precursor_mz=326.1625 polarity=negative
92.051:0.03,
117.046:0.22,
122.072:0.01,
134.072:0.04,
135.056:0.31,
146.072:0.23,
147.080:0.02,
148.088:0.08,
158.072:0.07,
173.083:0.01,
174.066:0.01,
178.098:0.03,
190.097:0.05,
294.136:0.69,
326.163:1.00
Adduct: [M-H]-
Neutral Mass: 327.1695
Formula: C17H21N5O2
Fragments: 294.136 C16H16N5O-, 148.088 C8H10N3-, 146.072 C8H8N3-, 135.056 C7H7N2O-, 117.046 C7H5N2-
Neutral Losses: CH4O (methanol) to 294.136
Groups: amide, methoxy, pyridine, pyrrolidine
Smiles: COC1CC(c2nc(C3CC3)n[nH]2)N(C(=O)c2ccc(C)nc2)C1
Instrument: Bruker timsTOF Pro 2
Collision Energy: stepped 20/40/60 eV
Ccs: 183.3
